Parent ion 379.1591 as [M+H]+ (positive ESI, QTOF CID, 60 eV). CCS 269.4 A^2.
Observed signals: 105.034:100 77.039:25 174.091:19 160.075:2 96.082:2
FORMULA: C21H22N4OS
RDBE: 13
SMILES: O=C(NC1CCN(Cc2nnc(-c3ccccc3)s2)CC1)c1ccccc1
NAME: N-{1-[(5-phenyl-1,3,4-thiadiazol-2-yl)methyl]piperidin-4-yl}benzamide
